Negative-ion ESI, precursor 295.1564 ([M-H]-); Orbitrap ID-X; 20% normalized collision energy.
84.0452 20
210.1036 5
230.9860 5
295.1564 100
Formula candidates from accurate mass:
C17H20N4O (-0.1 ppm), C9H22ClFN8 (-1.1 ppm), C17H28S2 (+1.5 ppm), C14H29FOS2 (-2.4 ppm), C16H24O5 (+4.4 ppm); 9 CHNOPSFCl formulas within 5 ppm
Predicted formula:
C17H20N4O
Annotated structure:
O=C(NC1CCc2nnc(Cc3ccccc3)n2C1)C1CC1
